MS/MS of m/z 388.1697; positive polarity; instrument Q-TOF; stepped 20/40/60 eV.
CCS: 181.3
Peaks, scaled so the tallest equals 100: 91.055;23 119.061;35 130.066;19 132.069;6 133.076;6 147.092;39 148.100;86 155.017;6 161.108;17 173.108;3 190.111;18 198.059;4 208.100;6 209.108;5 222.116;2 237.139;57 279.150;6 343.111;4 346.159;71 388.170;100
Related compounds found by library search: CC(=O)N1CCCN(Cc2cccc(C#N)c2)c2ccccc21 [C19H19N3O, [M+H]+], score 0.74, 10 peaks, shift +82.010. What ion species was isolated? [M+H]+. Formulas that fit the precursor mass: C20H25N3O3S (+2.0 ppm), C21H26NO4P (+6.4 ppm), C15H30ClNO8 (-9.2 ppm); 94 CHNOPSFCl formulas within 10 ppm. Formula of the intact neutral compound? C20H25N3O3S. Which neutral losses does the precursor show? C2H2O (ketene) to 346.159. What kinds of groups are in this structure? amide; aniline nitrogen; sulfonamide; benzene ring. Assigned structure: CC(=O)N1CCCN(Cc2cccc(S(=O)(=O)N(C)C)c2)c2ccccc21. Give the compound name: 3-[(5-acetyl-2,3,4,5-tetrahydro-1H-1,5-benzodiazepin-1-yl)methyl]-N,N-dimethylbenzene-1-sulfonamide.
